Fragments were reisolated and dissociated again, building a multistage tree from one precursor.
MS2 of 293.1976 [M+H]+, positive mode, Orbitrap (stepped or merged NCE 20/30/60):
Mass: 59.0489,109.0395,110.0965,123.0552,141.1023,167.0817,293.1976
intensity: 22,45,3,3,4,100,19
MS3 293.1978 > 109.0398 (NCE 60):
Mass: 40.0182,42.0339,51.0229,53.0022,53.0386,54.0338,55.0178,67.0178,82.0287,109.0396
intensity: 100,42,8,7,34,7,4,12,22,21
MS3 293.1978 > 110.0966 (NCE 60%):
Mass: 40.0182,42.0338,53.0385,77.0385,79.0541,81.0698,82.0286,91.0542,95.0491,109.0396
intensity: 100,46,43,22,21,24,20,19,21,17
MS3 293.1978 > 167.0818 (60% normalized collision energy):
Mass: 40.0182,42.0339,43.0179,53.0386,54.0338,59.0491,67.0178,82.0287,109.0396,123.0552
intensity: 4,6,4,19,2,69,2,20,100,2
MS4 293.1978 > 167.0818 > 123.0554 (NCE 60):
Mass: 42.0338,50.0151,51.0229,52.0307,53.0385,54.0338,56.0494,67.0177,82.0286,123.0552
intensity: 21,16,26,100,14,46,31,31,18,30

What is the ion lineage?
C15H25N4O2+ -(C10H20N2O)-> C5H5N2O+
C15H25N4O2+ -(C8H13N3O2)-> C7H12N+
C15H25N4O2+ -(C7H14N2)-> C8H11N2O2+ -(C2H4O)-> C6H7N2O+
formula	C15H24N4O2
smiles	COCCn1ncc(C(=O)N2CC3CCCC3(N)C2)c1C
